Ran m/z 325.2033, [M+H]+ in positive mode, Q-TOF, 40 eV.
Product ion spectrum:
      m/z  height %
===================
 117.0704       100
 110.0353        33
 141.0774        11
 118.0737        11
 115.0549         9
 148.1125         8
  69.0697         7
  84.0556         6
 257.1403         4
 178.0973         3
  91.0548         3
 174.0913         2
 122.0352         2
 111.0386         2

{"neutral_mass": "324.1950", "formula": "C19H24N4O", "groups": "urea; benzene ring; pyrazole", "name": "3-[1-(1-cyclopropylethyl)-1H-pyrazol-4-yl]-1-(2,3-dihydro-1H-inden-2-yl)-1-methylurea", "smiles": "CC(C1CC1)n1cc(NC(=O)N(C)C2Cc3ccccc3C2)cn1"}
